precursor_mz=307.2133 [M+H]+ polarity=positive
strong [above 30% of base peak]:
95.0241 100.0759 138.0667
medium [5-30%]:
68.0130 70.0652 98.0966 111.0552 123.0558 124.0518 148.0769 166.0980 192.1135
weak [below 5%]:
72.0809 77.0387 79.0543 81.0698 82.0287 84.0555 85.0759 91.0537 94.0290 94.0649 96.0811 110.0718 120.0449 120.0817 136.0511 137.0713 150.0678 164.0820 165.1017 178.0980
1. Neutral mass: 306.2056
2. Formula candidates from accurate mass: C9H26N10S (-0.8 ppm), C16H26N4O2 (+1.5 ppm), C14H31N2O3P (-3.9 ppm), C11H27ClN8 (+4.3 ppm), C14H25F3N4 (+9.4 ppm); 11 CHNOPSFCl formulas within 10 ppm
3. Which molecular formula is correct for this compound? C16H26N4O2
4. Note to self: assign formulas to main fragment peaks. 192.1135 C10H14N3O+, 166.0980 C8H12N3O+, 138.0667 C6H8N3O+, 124.0518 C5H6N3O+, 123.0558 C6H7N2O+, 111.0552 C5H7N2O+, 100.0759 C5H10NO+, 95.0241 C4H3N2O+
5. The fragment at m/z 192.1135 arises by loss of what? C6H13NO
6. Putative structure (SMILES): CCOc1cc(N2CCCC(CN3CCOCC3)C2)ncn1
7. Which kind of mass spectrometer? Bruker timsTOF Pro 2
8. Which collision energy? 60 eV
9. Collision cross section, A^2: 171.5
